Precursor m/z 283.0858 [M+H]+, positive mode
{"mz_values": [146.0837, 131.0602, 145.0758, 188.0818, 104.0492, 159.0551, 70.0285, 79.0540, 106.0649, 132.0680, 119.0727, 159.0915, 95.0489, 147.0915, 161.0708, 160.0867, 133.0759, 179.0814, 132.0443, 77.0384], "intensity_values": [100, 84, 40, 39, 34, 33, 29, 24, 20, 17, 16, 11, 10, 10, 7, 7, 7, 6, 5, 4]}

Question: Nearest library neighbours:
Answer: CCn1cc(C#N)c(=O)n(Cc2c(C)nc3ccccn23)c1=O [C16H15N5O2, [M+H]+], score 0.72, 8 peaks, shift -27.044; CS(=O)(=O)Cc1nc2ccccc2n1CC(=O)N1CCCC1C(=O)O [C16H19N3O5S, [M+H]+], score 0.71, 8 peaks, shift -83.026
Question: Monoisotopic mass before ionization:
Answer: 282.0787
Question: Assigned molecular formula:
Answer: C11H14N4O3S
Question: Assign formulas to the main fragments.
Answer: 188.0818 C10H10N3O+, 159.0551 C9H7N2O+, 132.0680 C8H8N2+, 131.0602 C8H7N2+, 70.0285 C3H4NO+
Question: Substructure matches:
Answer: amide, sulfonamide, pyridine, imidazole
Question: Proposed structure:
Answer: Cc1c(C(=O)NCCS(N)(=O)=O)ccc2cncn12
Question: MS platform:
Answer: Orbitrap ID-X
Question: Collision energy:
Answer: NCE 60%
